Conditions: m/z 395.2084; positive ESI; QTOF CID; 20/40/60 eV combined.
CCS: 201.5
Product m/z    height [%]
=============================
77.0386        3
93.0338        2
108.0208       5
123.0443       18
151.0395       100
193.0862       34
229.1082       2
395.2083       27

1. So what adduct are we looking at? [M+H]+
2. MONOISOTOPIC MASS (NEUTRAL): 394.2005
3. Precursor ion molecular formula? C22H27N4O3+
4. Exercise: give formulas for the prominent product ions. 193.0862 C11H13O3+, 151.0395 C8H7O3+, 123.0443 C7H7O2+
5. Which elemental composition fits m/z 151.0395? C8H7O3+
6. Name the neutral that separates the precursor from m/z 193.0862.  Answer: C11H14N4
7. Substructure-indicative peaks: 77.0386 = phenyl
8. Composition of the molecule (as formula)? C22H26N4O3
9. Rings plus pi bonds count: 12
10. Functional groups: amide; methoxy; benzene ring; pyridine; piperidine
11. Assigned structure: COc1cc(C(=O)N2CCC(c3nnc4ccccn34)CC2)ccc1OC(C)C
